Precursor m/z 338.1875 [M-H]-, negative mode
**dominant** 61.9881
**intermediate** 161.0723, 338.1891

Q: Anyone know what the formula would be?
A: C20H25N3O2
Q: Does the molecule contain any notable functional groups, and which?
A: lactam, urea, benzene ring
Q: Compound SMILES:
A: O=C(Nc1ccc2c(c1)C(=O)NCC2)NC1CC2CC1C1CCCC21
Q: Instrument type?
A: Orbitrap ID-X
Q: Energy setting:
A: NCE 20
